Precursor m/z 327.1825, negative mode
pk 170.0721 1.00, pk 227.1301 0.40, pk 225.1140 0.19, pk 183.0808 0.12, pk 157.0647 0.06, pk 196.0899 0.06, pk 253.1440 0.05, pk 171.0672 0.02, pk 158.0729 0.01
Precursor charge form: [M-H]-
Neutral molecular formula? C18H24N4O2
What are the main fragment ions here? 253.1440 C15H17N4-, 227.1301 C13H15N4-, 225.1140 C13H13N4-, 196.0899 C12H10N3-, 170.0721 C10H8N3-
Structural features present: carboxylic acid, tertiary amine, benzene ring, piperidine
Annotated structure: O=C(O)CCCCN1CCC(c2nc(-c3ccccc3)n[nH]2)CC1
Record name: 5-[4-(3-phenyl-1H-1,2,4-triazol-5-yl)piperidin-1-yl]pentanoic acid
MS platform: Bruker timsTOF Pro 2
Energy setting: 60 eV
CCS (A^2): 194.6
